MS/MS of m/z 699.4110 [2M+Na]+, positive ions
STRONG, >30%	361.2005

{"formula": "C20H26N4O", "precursor_ion": "C40H52N8NaO2+", "fragments": "361.2005 C20H26N4NaO+", "instrument": "Bruker timsTOF Pro 2", "collision_energy": "40 eV", "ccs": "278.8"}
